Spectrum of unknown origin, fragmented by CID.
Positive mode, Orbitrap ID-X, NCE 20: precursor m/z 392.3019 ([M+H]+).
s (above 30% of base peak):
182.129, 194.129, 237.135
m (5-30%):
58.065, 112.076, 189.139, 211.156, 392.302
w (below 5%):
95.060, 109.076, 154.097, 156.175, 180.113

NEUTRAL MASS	391.2947
PRECURSOR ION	C21H38N5O2+
FRAGMENTS	237.135 C11H17N4O2+; 211.156 C10H19N4O+; 194.129 C10H16N3O+; 189.139 C12H17N2+; 182.129 C9H16N3O+; 154.097 C7H12N3O+; 112.076 C6H10NO+; 58.065 C3H8N+
FORMULA	C21H37N5O2
RDBE	6
GROUPS	tertiary amine, urea, morpholine, pyrazole
NAME	rac-3-(4,4-diethylcyclohexyl)-1-{[(2R,3R)-4-methyl-3-(1-methyl-1H-pyrazol-4-yl)morpholin-2-yl]methyl}urea
SMILES	CCC1(CC)CCC(NC(=O)NCC2OCCN(C)C2c2cnn(C)c2)CC1
